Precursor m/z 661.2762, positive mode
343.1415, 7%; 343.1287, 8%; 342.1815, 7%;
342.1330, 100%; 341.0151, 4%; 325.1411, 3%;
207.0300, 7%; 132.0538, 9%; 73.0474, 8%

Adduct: [2M+Na]+
Neutral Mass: 319.1433
Formula: C18H17N5O
Precursor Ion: C36H34N10NaO2+
Smiles: CN(Cc1nnc2ccccn12)C(=O)Cc1c[nH]c2ccccc12
Name: 2-(1H-indol-3-yl)-N-methyl-N-({[1,2,4]triazolo[4,3-a]pyridin-3-yl}methyl)acetamide
Instrument: Bruker timsTOF Pro 2
Collision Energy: 60 eV
Ccs: 243.1
